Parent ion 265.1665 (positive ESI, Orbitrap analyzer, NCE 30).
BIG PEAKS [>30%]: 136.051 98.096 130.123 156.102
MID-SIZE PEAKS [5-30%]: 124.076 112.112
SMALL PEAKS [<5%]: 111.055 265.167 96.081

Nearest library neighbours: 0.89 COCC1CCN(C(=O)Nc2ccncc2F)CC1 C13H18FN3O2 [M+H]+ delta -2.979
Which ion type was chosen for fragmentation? [M+H]+
Predicted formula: C13H20N4O2
Peak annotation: 136.051 C6H6N3O+; 130.123 C7H16NO+; 98.096 C6H12N+
Identify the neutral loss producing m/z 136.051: C7H15NO
Index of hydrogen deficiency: 6
Which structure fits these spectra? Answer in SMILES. c1cnnc(C)c1NC(=O)N1CCCC(C)(OC)C1
Title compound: 3-methoxy-3-methyl-N-(3-methylpyridazin-4-yl)piperidine-1-carboxamide
